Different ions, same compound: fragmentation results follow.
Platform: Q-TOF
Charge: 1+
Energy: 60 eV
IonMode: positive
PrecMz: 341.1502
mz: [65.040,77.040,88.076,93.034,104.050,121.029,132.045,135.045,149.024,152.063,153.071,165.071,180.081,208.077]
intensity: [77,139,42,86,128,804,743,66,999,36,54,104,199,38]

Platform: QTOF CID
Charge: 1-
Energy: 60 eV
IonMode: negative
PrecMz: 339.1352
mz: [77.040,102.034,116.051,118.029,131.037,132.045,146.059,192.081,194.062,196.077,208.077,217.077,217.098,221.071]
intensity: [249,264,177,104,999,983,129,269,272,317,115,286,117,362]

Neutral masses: 340.1429 from 341.1502 as [M+H]+; 340.1425 from 339.1352 as [M-H]-.
- Which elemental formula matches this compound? C19H20N2O4
- Main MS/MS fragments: from the [M-H]- precursor, 221.071 C14H9N2O-; 217.077 C15H9N2-; 196.077 C13H10NO-; 132.045 C8H6NO-; 131.037 C8H5NO-
- Structure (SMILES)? O=C(O)c1cccc(C(=O)Nc2ccccc2CN2CCOCC2)c1
